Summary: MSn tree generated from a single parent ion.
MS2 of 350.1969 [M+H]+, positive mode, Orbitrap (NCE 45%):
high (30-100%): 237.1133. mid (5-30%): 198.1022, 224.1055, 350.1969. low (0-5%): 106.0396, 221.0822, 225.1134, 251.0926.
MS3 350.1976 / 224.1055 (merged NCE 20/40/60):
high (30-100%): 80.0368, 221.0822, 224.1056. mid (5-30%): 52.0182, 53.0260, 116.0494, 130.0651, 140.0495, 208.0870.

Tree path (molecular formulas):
C20H24N5O+, minus C7H12NO gives C13H12N4+
FORMULA	C20H23N5O
SMILES	Cc1ccc(-c2nc3cnccn3c2NCCC(=O)NCC2CC2)cc1
NAME	N-(CYCLOPROPYLMETHYL)-3-{[2-(4-METHYLPHENYL)IMIDAZO[1,2-A]PYRAZIN-3-YL]AMINO}PROPANAMIDE
